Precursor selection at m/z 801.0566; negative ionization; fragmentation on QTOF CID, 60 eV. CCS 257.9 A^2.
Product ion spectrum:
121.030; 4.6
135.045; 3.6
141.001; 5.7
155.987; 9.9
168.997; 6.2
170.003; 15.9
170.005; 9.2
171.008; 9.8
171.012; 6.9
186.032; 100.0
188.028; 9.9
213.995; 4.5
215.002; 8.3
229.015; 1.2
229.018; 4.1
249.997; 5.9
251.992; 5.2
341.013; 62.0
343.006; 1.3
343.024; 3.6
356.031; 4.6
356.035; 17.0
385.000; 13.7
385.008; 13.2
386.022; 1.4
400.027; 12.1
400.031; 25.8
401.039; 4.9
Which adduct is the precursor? [2M-H]-. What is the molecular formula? C16H16ClNO7S. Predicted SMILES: COc1cc(OC)c(NS(=O)(=O)c2cc(C(=O)O)ccc2OC)cc1Cl. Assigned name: 3-[(5-chloro-2,4-dimethoxyphenyl)sulfamoyl]-4-methoxybenzoic acid.
